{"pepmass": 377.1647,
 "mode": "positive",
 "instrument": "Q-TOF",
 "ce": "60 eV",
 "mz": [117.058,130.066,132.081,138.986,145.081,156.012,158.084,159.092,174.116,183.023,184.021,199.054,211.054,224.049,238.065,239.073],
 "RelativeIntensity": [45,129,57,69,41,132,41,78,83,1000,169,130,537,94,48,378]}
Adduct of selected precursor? [M+H]+. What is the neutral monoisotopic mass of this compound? 376.1569. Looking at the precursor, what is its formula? C18H25N4O3S+. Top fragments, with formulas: 174.116 C11H14N2+, 159.092 C10H11N2+, 158.084 C10H10N2+, 156.012 C6H6NO2S+, 138.986 C6H3O2S+, 132.081 C9H10N+, 130.066 C9H8N+, 117.058 C8H7N+. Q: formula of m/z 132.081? C9H10N+. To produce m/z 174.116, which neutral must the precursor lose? C7H11N2O3S. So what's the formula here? C18H24N4O3S. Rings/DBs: 9. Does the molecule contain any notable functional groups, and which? tertiary amine; aniline nitrogen; sulfonamide; benzene ring; piperazine. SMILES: NS(=O)(=O)c1ccc(N2CCN(Cc3noc4c3CCCC4)CC2)cc1.
